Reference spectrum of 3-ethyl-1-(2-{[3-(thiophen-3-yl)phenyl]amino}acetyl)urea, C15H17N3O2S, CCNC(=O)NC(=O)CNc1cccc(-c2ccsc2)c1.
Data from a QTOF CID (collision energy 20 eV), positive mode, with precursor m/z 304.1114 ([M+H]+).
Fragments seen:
strong (>30%): 188.054 259.054
medium (5-30%): 129.067 190.052 233.075
CCS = 177.2
